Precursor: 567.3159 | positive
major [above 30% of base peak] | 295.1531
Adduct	[2M+Na]+
Formula	C15H20N4O
Fragments	295.1531 C15H20N4NaO+
Instrument	Bruker timsTOF Pro 2
Collision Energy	20/40/60 eV combined
Ccs	246.9
